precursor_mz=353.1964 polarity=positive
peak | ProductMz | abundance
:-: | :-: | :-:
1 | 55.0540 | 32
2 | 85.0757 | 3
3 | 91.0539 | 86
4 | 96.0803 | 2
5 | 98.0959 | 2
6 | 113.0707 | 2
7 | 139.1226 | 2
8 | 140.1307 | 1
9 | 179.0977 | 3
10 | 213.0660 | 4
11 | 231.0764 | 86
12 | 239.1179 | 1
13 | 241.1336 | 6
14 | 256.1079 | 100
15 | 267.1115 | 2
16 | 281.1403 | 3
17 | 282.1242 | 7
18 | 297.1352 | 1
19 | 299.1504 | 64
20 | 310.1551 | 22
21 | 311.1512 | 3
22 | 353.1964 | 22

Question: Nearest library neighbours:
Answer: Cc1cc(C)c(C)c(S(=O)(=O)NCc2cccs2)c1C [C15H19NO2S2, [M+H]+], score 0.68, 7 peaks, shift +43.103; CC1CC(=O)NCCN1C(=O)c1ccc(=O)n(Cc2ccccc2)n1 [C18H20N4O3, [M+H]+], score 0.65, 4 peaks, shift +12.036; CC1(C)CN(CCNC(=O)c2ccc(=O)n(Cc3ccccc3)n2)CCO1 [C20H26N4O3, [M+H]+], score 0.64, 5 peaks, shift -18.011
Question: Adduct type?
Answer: [M+H]+
Question: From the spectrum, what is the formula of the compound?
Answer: C20H24N4O2
Question: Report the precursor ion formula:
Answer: C20H25N4O2+
Question: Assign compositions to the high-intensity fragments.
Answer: 310.1551 C18H20N3O2+; 299.1504 C16H19N4O2+; 256.1079 C14H14N3O2+; 91.0539 C7H7+; 55.0540 C4H7+
Question: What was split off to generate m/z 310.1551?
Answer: C2H5N
Question: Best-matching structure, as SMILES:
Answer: C(=O)(c1cnc(OCc2ccccc2)cn1)N1CCN(CC2CC2)CC1
Question: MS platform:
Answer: Orbitrap ID-X
Question: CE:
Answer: NCE 30%
